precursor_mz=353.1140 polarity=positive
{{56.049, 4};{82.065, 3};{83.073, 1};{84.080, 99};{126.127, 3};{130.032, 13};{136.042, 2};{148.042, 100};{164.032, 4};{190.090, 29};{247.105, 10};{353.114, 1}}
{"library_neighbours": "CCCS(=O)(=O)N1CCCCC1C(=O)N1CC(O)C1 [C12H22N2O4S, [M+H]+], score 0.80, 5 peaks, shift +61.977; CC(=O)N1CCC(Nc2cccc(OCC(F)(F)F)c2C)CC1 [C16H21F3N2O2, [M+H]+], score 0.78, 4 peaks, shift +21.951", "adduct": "[M+H]+", "candidate_formulas": "C14H19F3N2O3S (-0.4 ppm), C12H21F4O5P (+1.3 ppm), C8H19ClF2N6O5 (-1.8 ppm), C12H14ClFN10 (-2.3 ppm); 49 CHNOPSFCl formulas within 5 ppm", "formula": "C14H19F3N2O3S", "fragments": "247.105 C11H14F3N2O+; 190.090 C8H16NO2S+; 148.042 C5H10NO2S+; 130.032 C5H8NOS+; 84.080 C5H10N+", "rdbe": "5", "groups": "sulfonamide, pyridine, pyrrolidine, trifluoromethyl", "smiles": "CC(C)S(=O)(=O)N1CCC(COc2cccc(C(F)(F)F)n2)C1", "instrument": "Orbitrap ID-X", "collision_energy": "NCE 30"}
